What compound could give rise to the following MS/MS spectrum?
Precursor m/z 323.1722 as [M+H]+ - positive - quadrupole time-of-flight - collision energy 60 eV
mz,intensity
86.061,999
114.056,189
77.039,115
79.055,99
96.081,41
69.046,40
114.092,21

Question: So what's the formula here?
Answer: C15H22N4O4
Question: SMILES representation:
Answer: c1ccn(CC2CC(O)C(NC(=O)CN3CCOCC3=O)C2)n1
